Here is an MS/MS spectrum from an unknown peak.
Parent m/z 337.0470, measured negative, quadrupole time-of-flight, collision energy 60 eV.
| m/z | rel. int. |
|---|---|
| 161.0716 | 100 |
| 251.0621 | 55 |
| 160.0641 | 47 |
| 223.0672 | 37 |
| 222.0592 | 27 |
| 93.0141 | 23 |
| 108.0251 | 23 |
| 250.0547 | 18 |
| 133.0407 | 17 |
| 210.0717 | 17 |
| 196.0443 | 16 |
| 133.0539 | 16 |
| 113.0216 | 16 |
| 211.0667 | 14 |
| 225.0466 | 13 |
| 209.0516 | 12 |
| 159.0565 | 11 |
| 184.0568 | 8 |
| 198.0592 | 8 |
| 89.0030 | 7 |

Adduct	[M-H]-
Formula	C15H12F2N2O3S
Smiles	O=C1CCc2cc(NS(=O)(=O)c3ccc(F)cc3F)ccc2N1
